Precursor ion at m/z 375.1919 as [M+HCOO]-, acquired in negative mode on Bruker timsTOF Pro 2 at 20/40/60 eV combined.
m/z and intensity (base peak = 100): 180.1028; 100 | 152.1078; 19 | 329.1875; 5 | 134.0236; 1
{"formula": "C19H26N2O3", "precursor_ion": "C20H27N2O5-", "fragments": "329.1875 C19H25N2O3-; 180.1028 C10H14NO2-; 152.1078 C9H14NO-", "smiles": "CCOc1ccc(N2CC(C(=O)NC3CCCCC3)CC2=O)cc1"}
